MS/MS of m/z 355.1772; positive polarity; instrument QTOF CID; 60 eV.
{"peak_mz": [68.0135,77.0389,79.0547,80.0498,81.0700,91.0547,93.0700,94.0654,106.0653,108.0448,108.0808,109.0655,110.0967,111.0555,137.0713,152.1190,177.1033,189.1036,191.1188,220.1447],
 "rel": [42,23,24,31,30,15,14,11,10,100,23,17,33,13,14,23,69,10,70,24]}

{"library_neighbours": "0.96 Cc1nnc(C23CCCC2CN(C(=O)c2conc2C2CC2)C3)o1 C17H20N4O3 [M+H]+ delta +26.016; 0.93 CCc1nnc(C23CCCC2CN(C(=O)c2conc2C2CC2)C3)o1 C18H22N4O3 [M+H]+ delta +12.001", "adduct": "[M+H]+", "neutral_mass": "354.1692", "candidate_formulas": "C16H31FO3S2 (+0.2 ppm), C19H22N4O3 (+2.1 ppm), C15H30O7S (-3.7 ppm), C14H22F4N4O2 (+5.7 ppm); 51 CHNOPSFCl formulas within 10 ppm", "formula": "C19H22N4O3", "smiles": "O=C(c1conc1C1CC1)N1CC2CCCC2(c2nnc(C3CC3)o2)C1"}
